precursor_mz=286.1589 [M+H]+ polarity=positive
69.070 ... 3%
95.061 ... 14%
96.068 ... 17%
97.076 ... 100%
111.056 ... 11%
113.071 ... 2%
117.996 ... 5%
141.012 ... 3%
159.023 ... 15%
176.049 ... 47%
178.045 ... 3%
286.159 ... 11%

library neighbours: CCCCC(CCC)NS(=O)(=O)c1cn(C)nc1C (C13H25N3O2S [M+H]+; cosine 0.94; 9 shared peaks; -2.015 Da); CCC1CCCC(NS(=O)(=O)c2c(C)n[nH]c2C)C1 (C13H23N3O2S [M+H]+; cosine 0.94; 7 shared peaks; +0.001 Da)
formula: C13H23N3O2S
smiles: Cc1nn(C)cc1S(=O)(=O)NCC1CCCCCC1
instrument: Bruker timsTOF Pro 2
collision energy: 40 eV
ccs: 174.3
